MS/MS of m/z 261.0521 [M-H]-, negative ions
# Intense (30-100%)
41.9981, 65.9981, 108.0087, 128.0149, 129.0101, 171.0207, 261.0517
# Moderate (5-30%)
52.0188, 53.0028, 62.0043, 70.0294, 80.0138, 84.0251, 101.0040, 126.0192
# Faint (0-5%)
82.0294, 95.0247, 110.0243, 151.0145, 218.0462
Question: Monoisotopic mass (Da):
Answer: 262.0601
Question: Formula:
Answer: C9H11FN2O6
Question: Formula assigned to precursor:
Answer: C9H10FN2O6-
Question: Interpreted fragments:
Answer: 218.0462 C8H9FNO5-; 171.0207 C6H4FN2O3-; 129.0101 C4H2FN2O2-; 128.0149 C5H3FNO2-; 108.0087 C5H2NO2-; 95.0247 C4H3N2O-; 53.0028 C3HO-; 41.9981 CNO-
Question: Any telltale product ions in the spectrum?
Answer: 41.9981 = cyanate
Question: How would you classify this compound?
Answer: Nucleosides, nucleotides, and analogues / Pyrimidine nucleosides
Question: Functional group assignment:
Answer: alcohol, pyrimidine, aryl fluoride
Question: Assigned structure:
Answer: O=c1[nH]c(=O)n(C2OC(CO)C(O)C2O)cc1F
Question: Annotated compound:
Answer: 5-Fluorouridine
Question: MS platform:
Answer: Orbitrap ID-X
Question: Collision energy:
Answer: NCE 20/30/60 merged
